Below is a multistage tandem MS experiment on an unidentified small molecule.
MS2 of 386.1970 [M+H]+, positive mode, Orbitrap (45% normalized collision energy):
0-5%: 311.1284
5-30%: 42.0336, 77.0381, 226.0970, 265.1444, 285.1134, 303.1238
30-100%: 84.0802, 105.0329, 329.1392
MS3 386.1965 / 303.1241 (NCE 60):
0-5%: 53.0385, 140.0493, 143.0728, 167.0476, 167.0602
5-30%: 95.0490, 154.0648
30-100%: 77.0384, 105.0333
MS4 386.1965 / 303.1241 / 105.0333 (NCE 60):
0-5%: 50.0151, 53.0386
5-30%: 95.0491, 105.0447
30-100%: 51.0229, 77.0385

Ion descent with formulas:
C23H24N5O+, minus C5H9N gives C18H15N4O+
Q: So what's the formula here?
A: C23H23N5O
Q: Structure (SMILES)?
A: C1CN(C)CCN1c1nc2ccc(C)cc2cc1-c1noc(-c2ccccc2)n1
